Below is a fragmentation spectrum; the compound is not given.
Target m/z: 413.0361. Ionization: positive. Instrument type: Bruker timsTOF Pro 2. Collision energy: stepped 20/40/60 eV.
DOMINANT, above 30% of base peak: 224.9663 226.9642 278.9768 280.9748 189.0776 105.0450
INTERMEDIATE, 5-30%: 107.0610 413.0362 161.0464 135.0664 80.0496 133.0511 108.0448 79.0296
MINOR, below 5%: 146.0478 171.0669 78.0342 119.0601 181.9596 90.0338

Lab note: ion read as [M+H]+, so M = 413.0361 - 1.0073 = 412.0288 Da.
Allowing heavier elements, C17H13BrN6O2 fits at +1.2 ppm (RDBE 14).
Product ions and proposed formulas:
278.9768 C11H8BrN2O2+, loss of C6H6N4
224.9663 C8H6BrN2O+, loss of C9H8N4O
189.0776 C9H9N4O+, loss of C8H5BrN2O
171.0669 C9H7N4+, loss of C8H7BrN2O2
161.0464 C7H5N4O+, loss of C10H9BrN2O
135.0664 C6H7N4+, loss of C11H7BrN2O2
133.0511 C6H5N4+, loss of C11H9BrN2O2
The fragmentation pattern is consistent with O=C(CCn1cnc2ccc(Br)cc2c1=O)Nc1ccc2[nH]nnc2c1, formula C17H13BrN6O2.
